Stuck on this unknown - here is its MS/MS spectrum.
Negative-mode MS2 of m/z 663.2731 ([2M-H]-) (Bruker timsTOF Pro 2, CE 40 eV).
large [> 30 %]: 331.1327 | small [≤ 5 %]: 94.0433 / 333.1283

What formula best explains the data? C17H21ClN4O. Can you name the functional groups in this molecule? amide; benzene ring; aryl chloride. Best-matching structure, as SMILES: CC(NC(=O)C1(c2cccc(Cl)c2)CCCCC1)c1nc[nH]n1.
